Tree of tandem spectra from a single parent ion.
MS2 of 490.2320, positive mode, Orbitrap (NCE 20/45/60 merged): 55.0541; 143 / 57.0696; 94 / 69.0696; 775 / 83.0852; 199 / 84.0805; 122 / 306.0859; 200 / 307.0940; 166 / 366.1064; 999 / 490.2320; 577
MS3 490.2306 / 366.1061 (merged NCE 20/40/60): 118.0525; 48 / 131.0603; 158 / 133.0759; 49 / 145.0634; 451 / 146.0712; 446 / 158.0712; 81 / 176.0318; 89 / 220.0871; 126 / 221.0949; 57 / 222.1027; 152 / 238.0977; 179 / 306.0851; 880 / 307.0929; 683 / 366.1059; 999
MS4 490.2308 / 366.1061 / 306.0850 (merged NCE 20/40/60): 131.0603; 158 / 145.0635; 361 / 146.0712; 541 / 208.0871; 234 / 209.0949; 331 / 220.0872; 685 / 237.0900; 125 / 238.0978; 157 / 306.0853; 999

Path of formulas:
C26H31F3N3O3+, minus C9H16 gives C17H15F3N3O3+, minus C2H4O2 gives C15H11F3N3O+
adduct	[M+H]+
formula	C26H30F3N3O3
smiles	CC1CC(n2c(Nc3ccc(OC(F)(F)F)cc3)nc3cc(CCC(=O)O)ccc32)CC(C)(C)C1
